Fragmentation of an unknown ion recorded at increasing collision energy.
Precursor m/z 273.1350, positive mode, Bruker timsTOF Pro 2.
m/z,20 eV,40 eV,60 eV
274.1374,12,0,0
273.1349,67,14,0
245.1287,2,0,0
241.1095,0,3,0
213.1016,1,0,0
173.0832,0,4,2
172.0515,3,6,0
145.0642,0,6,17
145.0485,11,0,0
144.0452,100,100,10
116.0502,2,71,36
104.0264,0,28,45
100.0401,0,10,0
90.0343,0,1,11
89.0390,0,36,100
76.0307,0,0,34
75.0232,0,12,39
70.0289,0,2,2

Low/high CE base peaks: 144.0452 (C9H6NO+) / 89.0390 (C7H5+).
1. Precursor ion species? [M+H]+
2. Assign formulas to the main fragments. 145.0642 C10H9O+; 144.0452 C9H6NO+; 116.0502 C8H6N+; 90.0343 C6H4N+; 89.0390 C7H5+; 76.0307 C6H4+; 75.0232 C6H3+
3. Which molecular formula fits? C14H16N4O2
4. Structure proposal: COC1CCN(C(=O)c2ccc(-n3ccnn3)cc2)C1
